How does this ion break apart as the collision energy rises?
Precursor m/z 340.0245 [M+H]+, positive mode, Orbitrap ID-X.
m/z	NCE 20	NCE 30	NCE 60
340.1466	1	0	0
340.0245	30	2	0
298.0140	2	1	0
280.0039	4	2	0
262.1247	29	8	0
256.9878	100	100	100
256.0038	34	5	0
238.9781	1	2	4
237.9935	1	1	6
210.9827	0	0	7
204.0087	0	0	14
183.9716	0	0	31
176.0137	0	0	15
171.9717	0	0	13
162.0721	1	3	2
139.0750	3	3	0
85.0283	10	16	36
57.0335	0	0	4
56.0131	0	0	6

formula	C14H11Cl2N3O3
smiles	O=C1CC(NC(=O)c2cn(-c3ccc(Cl)c(Cl)c3)cn2)CO1
